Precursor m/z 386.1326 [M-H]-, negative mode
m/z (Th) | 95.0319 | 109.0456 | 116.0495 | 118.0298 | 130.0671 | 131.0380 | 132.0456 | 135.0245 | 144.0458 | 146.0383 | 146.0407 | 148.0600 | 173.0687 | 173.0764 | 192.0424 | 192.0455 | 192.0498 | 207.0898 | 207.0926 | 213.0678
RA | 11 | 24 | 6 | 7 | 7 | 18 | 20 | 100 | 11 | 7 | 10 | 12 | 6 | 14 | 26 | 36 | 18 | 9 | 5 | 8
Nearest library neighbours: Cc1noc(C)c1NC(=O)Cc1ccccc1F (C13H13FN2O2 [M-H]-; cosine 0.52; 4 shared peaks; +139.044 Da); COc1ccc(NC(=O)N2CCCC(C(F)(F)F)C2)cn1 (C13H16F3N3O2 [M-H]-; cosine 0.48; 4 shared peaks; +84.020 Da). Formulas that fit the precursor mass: C14H24ClF6NO2 (-0.3 ppm), C20H19F2N3O3 (+1.1 ppm), C10H17F4N9O3 (+2.1 ppm), C16H23F5NO2P (+3.2 ppm), C13H22FN9S2 (-6.4 ppm); 107 CHNOPSFCl formulas within 10 ppm. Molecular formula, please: C20H19F2N3O3. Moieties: amide; lactam; benzene ring; piperazine; aryl fluoride. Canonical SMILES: c1cccc(F)c1C1C(=O)NCCN1C(=O)CNC(=O)Cc1cccc(F)c1. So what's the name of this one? 2-(3-fluorophenyl)-N-{2-[2-(2-fluorophenyl)-3-oxopiperazin-1-yl]-2-oxoethyl}acetamide. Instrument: Bruker timsTOF Pro 2. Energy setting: 40 eV. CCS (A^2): 186.2.
